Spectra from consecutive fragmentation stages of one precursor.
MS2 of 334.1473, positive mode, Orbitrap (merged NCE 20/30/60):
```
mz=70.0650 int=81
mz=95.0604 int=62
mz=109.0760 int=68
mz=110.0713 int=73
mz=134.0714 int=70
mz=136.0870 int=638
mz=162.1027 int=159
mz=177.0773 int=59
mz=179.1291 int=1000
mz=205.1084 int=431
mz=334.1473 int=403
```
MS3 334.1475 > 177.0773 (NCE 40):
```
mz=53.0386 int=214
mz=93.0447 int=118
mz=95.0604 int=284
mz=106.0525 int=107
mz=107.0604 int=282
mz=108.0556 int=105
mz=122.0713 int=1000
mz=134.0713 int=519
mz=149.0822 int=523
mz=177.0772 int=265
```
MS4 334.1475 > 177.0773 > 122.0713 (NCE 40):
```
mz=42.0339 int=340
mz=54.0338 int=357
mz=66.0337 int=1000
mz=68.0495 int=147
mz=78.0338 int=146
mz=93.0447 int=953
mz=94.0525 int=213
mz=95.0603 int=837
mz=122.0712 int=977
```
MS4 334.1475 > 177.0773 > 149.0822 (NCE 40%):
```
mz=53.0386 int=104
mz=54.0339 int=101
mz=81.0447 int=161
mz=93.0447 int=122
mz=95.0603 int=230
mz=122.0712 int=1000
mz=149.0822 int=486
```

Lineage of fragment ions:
C16H18F2N5O+ -(C8H9F2N)-> C8H9N4O+ -(C2HNO)-> C6H8N3+
C16H18F2N5O+ -(C8H9F2N)-> C8H9N4O+ -(CO)-> C7H9N4+
Question: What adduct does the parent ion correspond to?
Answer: [M+H]+
Question: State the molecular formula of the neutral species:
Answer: C16H17F2N5O
Question: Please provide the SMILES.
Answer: Cc1ccc(N2CCN(C(=O)Nc3cc(F)cc(F)c3)CC2)nn1
